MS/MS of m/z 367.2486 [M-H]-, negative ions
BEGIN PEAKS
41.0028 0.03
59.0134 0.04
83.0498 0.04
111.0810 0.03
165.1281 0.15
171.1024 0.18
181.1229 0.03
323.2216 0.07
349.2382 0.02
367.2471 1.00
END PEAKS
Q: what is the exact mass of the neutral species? 368.2563
What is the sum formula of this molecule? C21H36O5
Lost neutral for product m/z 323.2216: C2H4O
Structure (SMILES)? CCCCCC(C)(O)C=CC1C(O)CC(O)C1CC=CCCCC(=O)O
Annotated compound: Carboprost
Which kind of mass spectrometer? Orbitrap ID-X, MSn scans merged into one pseudo-MS2
Collision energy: NCE 15/20/40/45/60 merged
